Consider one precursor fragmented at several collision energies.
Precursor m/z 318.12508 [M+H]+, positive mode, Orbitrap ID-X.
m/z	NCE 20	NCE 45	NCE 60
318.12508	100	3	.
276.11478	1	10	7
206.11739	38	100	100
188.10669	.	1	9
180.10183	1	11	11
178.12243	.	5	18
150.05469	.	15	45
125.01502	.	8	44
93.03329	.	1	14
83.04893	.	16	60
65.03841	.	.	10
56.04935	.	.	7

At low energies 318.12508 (C18H21ClNO2+) dominates the spectrum; 206.11739 (C12H16NO2+) does so at high energies.
Molecular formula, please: C18H20ClNO2. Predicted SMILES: C1C2=C(C(=O)CC1(C)C)C(c1ccc(Cl)cc1)CC(=O)N2C.
